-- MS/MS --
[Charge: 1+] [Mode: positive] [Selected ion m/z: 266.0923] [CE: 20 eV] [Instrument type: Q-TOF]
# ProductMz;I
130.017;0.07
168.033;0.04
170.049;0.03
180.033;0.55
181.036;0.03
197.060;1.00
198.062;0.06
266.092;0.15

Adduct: [M+H]+
Neutral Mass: 265.0843
Precursor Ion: C10H13ClN7+
Fragments: 197.060 C8H10ClN4+; 180.033 C8H7ClN3+; 170.049 C7H9ClN3+; 168.033 C7H7ClN3+; 130.017 C4H5ClN3+
Formula: C10H12ClN7
Rdbe: 8
Groups: primary amine, aniline nitrogen, pyrrolidine, pyrimidine, aryl chloride
Smiles: NC1CN(c2ncc(Cl)cn2)CC1n1ccnn1
